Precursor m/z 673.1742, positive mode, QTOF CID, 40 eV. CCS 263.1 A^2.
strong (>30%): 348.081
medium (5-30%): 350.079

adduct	[2M+Na]+
neutral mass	325.0919
formula	C14H19N3O2S2
rdbe	7
